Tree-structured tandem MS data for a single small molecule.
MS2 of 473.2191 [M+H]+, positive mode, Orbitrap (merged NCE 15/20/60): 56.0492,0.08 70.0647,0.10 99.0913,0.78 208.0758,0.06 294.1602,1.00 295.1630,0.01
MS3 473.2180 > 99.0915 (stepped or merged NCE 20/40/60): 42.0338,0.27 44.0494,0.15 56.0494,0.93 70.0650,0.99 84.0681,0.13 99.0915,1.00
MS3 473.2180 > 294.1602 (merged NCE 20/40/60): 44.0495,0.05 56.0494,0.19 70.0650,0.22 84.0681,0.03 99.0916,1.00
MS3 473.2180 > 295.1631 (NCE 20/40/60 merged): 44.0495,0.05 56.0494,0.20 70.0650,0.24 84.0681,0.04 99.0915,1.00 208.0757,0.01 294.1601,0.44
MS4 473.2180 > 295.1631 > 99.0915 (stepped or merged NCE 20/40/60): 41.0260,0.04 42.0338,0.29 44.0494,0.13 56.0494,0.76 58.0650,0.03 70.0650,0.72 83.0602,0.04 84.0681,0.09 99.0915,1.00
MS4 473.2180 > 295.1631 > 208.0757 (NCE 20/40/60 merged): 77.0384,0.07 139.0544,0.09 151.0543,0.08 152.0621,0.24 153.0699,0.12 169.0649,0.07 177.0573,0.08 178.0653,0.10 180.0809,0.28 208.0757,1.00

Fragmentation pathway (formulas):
C27H29N4O4+ -(C22H18N2O4)-> C5H11N2+
C27H29N4O4+ -(C9H9NO3)-> C18H20N3O+
Formula	C27H28N4O4
Smiles	c1(-c2ccccc2)ccc2oc(CN3CCN(C(=O)Nc4ccc(OC)cc4OC)CC3)nc2c1
